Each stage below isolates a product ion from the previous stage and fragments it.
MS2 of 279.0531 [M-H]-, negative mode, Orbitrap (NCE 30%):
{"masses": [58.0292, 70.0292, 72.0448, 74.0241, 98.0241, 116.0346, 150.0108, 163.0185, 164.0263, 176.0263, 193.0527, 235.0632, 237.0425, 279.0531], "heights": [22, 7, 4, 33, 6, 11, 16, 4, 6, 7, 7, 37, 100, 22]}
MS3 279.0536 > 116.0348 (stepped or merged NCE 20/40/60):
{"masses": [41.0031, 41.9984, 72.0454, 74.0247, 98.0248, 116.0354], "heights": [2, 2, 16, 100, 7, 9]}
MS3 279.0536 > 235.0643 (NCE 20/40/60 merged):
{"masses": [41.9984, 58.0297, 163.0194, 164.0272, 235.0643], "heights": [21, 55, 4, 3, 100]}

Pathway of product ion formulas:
C13H12ClN2O3- -(C9H6ClN)-> C4H6NO3-
C13H12ClN2O3- -(CO2)-> C12H12ClN2O-
FORMULA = C13H13ClN2O3
SMILES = C(=O)(O)C(Cc1c[nH]c2c(Cl)cccc12)NC(C)=O
